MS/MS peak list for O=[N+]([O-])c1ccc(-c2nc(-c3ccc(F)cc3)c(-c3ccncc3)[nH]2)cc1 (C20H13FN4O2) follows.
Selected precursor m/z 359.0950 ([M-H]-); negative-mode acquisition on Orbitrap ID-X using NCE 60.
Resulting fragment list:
[300.093,322], [301.101,132], [312.093,164] <C20H11FN3->, [313.101,999] <C20H12FN3->, [327.080,318] <C20H10FN3O->, [328.088,775] <C20H11FN3O->, [329.096,261] <C20H12FN3O->, [345.090,134]
